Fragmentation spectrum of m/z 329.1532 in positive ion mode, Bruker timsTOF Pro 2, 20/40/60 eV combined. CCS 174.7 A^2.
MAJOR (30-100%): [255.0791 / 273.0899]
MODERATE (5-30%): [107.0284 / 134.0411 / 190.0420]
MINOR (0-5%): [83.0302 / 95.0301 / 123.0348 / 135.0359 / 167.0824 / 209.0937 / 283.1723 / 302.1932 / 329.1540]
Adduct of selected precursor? [M+H]+. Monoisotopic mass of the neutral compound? 328.1448. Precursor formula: C16H18FN6O+. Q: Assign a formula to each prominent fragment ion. 273.0899 C12H10FN6O+; 255.0791 C12H8FN6+; 190.0420 C9H5FN3O+. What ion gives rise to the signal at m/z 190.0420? C9H5FN3O+. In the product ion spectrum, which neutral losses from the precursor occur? C4H8 (butene) to 273.0899. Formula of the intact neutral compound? C16H17FN6O. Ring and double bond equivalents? 11. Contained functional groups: amide; benzene ring; pyrazole; aryl fluoride. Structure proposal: CC(C)(C)n1ccc(NC(=O)c2cnn(-c3ccc(F)cc3)n2)n1.
